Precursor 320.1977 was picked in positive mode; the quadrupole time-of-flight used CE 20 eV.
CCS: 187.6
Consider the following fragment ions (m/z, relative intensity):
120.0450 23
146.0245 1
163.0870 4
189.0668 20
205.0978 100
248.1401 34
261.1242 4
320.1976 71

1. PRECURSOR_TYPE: [M+H]+
2. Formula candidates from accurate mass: C17H25N3O3 (+2.6 ppm), C12H26ClN7O (+5.3 ppm), C14H29N3O3S (-8.0 ppm), C12H23F2N7O (-8.7 ppm), C14H26F5NO (-9.5 ppm); 17 CHNOPSFCl formulas within 10 ppm
3. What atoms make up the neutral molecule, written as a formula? C17H25N3O3
4. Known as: 1-[4-(3,3-dimethylmorpholine-4-carbonyl)phenyl]-3-(propan-2-yl)urea
5. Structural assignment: O=C(c1ccc(NC(=O)NC(C)C)cc1)N1CCOCC1(C)C
